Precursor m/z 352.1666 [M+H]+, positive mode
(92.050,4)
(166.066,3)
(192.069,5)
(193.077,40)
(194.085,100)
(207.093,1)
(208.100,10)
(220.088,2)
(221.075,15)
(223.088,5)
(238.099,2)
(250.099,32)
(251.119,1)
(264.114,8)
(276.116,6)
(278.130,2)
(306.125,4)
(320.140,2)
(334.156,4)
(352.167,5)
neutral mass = 351.1583
candidate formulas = C17H22FN3O4 (-0.3 ppm), C17H28ClF2NS (-1.7 ppm), C12H23ClFN7O2 (+2.1 ppm), C20H21N3O3 (+2.9 ppm); 52 CHNOPSFCl formulas within 10 ppm
formula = C20H21N3O3
fragments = 250.099 C15H12N3O+, 194.085 C13H10N2+, 193.077 C13H9N2+
groups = amide, alcohol, benzene ring, piperidine, imidazole
smiles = O=C(c1ccc(-n2cnc3ccccc32)cc1)N1CCCC(O)(CO)C1
instrument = Bruker timsTOF Pro 2
collision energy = 60 eV
ccs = 192.7
